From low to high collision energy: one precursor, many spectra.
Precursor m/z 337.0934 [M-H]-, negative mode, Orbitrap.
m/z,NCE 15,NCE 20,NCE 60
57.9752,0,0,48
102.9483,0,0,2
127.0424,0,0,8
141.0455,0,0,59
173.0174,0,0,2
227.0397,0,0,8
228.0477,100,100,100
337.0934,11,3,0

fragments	228.0477 C11H8N4S-
formula	C18H15FN4S
smiles	Cn1c(SCc2ccc(F)cc2)nnc1-c1c[nH]c2ccccc12
